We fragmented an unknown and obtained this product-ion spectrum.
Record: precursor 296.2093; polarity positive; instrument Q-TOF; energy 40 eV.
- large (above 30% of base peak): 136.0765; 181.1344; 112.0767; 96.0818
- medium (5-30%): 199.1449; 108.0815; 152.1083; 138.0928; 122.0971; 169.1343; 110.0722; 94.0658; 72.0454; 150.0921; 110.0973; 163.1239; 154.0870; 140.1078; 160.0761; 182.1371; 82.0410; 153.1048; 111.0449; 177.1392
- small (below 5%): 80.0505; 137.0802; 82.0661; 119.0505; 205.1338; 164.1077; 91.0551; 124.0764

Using [M+H]+, the arithmetic 296.2093 - 1.0073 gives 295.2020 Da for M.
Searched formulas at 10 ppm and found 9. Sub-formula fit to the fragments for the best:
C14H25N5O2 +4.1 ppm, 96%
C9H23F2N9 -8.2 ppm, 36%
C19H25N3 -9.6 ppm, 28%
Only C14H25N5O2 explains m/z 136.0765, assigning it to C8H10NO+; C9H23F2N9 does not.
Highest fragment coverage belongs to C14H25N5O2, which deviates by +4.1 ppm and has RDBE 5.
Subformula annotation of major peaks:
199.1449 C10H19N2O2+, loss of C4H7N3
181.1344 C10H17N2O+, loss of C4H9N3O
136.0765 C8H10NO+, loss of C6H16N4O
112.0767 C6H10NO+, loss of C8H16N4O
96.0818 C6H10N+, loss of C8H16N4O2
Assign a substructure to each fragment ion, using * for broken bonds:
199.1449 *CN1CCCC(O)(CC(=O)N(C)C)C1
181.1344 *CN1CCCC(*)(CC(=O)N(C)C)C1
Candidate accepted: CCn1nncc1CN1CCCC(O)(CC(=O)N(C)C)C1, C14H25N5O2.
